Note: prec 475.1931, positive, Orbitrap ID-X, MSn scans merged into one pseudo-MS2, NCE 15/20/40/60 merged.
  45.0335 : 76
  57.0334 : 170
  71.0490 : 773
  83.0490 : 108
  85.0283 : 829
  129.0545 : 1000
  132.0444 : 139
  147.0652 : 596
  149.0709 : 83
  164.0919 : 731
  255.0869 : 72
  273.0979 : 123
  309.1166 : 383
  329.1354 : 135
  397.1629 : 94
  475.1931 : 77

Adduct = [M+NH4]+
Candidate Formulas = C30H20FN3O (+0.5 ppm), C20H27NO11 (+1.9 ppm), C15H32N5O5PS2 (+2.2 ppm), C18H24FN5O8 (-3.5 ppm), C11H24ClF4N9O4 (+3.7 ppm); 119 CHNOPSFCl formulas within 5 ppm
Formula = C20H27NO11
Fragments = 309.1166 C12H21O9+, 273.0979 C12H17O7+, 147.0652 C6H11O4+, 132.0444 C8H6NO+, 129.0545 C6H9O3+, 85.0283 C4H5O2+, 71.0490 C4H7O+, 57.0334 C3H5O+
Rdbe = 8
Smiles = C1(O)C(CO)OC(OC(C#N)c2ccc(O)cc2)C(OC2OC(C)C(O)C(O)C2O)C1O
